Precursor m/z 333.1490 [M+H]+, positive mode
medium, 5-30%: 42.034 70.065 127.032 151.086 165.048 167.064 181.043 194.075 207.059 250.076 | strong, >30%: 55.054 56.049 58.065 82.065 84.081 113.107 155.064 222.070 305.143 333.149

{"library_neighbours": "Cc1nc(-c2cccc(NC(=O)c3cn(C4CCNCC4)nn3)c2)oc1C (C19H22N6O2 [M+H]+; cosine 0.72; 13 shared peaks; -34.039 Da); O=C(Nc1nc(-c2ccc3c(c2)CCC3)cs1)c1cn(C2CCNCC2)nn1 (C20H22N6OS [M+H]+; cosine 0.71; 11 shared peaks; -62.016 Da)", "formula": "C15H20N6OS", "fragments": "84.081 C5H10N+, 58.065 C3H8N+, 56.049 C3H6N+", "diagnostic_ions": "84.081 = tetrahydropyridinium (piperidine type)", "smiles": "O=C(Nc1nc2c(s1)CCCC2)c1cn(C2CCNCC2)nn1", "instrument": "Orbitrap ID-X, MSn scans merged into one pseudo-MS2", "collision_energy": "merged NCE 20/30/40/60"}
